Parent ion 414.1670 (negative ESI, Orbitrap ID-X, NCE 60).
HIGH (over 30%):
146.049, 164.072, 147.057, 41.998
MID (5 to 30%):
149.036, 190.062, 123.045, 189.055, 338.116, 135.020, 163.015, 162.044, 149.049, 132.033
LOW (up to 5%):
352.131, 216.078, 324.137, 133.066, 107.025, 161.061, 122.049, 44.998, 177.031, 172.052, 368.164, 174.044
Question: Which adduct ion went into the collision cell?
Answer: [M+HCOO]-
Question: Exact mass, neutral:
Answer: 369.1689
Question: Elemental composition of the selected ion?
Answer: C21H24N3O6-
Question: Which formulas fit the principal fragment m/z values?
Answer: 338.116 C18H16N3O4-, 190.062 C9H8N3O2-, 147.057 C8H7N2O-, 146.049 C8H6N2O-, 41.998 CNO-
Question: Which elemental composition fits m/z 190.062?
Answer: C9H8N3O2-
Question: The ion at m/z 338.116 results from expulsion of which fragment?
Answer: C3H8O2
Question: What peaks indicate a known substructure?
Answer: 41.998 = cyanate
Question: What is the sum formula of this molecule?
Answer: C20H23N3O4
Question: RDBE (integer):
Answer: 11
Question: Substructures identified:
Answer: amide; methoxy; benzene ring; imidazole
Question: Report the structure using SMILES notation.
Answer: c1cc2[nH]c(=O)n(C)c2cc1C(=O)NC(C)c1cc(OC)c(OC)cc1C
